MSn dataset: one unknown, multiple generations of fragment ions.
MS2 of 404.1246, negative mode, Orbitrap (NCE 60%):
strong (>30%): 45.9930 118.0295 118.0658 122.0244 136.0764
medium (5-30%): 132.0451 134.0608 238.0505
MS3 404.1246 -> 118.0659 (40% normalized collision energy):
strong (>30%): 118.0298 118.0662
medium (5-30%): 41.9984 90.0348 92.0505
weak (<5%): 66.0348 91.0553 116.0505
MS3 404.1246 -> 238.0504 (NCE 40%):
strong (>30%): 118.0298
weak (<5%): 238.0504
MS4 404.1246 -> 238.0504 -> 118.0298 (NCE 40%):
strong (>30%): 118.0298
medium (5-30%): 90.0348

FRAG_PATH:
C22H18N3O5- -(C14H10N2O5)-> C8H8N-
C22H18N3O5- -(C8H10N2O2)-> C14H8NO3- -(C7H4O2)-> C7H4NO-
{"adduct": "[M-H]-", "formula": "C22H19N3O5", "class": "Benzenoids > Benzene and substituted derivatives > Anilides", "smiles": "O=C(Nc1ccccc1C(=O)Nc1ccc(CCO)cc1)c1ccc([N+](=O)[O-])cc1"}
